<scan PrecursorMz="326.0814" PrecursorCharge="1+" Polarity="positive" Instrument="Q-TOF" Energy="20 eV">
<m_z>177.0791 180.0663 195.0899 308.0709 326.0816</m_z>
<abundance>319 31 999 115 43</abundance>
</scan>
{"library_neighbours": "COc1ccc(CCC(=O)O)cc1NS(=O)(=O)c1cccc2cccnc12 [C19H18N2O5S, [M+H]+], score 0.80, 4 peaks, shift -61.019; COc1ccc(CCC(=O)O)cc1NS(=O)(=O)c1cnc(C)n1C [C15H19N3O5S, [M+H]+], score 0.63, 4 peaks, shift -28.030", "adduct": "[M+H]+", "neutral_mass": "325.0732", "candidate_formulas": "C14H17ClN3O2P (-1.7 ppm), C13H15N3O5S (+2.7 ppm), C11H9F6N5 (-6.4 ppm), C13H12FN3O6 (+9.6 ppm), C18H15NO3S (-9.7 ppm); 75 CHNOPSFCl formulas within 10 ppm", "formula": "C13H15N3O5S", "precursor_ion": "C13H16N3O5S+", "smiles": "COc1ccc(CCC(=O)O)cc1NS(=O)(=O)c1c[nH]cn1", "name": "3-[3-(1H-imidazole-4-sulfonamido)-4-methoxyphenyl]propanoic acid"}
